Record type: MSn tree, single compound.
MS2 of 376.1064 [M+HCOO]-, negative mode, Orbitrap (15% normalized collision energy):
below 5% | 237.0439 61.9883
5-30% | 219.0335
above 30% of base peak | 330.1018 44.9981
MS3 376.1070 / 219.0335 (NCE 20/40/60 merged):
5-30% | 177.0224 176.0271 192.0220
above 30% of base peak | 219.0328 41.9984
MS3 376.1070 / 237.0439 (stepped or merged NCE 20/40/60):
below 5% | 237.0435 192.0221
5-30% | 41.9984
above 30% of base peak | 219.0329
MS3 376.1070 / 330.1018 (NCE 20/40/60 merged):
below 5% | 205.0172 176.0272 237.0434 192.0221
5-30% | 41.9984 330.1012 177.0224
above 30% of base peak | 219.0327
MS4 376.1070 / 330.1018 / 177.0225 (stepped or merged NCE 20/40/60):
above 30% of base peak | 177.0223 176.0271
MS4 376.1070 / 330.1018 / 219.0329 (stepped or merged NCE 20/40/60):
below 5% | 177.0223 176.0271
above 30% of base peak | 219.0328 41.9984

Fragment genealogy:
C18H19ClN3O4-, minus C7H11NO3 gives C11H8ClN2O-
C18H19ClN3O4-, minus CH2O2 gives C17H17ClN3O2-, minus C8H11NO2 gives C9H6ClN2-
C18H19ClN3O4-, minus CH2O2 gives C17H17ClN3O2-, minus C6H9NO gives C11H8ClN2O-
What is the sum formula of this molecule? C17H18ClN3O2. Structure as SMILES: O=C(Cn1cnc(-c2ccc(Cl)cc2)cc1=O)NC1CCCC1.
